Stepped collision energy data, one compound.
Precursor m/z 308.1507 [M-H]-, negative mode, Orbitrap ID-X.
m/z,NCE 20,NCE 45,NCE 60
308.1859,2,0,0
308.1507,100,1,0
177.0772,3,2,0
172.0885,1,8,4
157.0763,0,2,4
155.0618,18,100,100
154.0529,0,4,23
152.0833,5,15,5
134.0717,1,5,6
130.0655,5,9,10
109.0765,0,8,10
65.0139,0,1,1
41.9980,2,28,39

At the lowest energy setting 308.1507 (C17H18N5O-) is the base peak; at the highest, 155.0618 (C10H7N2-) is.
Q: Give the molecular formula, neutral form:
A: C17H19N5O
Q: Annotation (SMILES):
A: O=C(NN=Cc1c(C)[nH]c2ccccc12)c1cc(C(C)C)[nH]n1
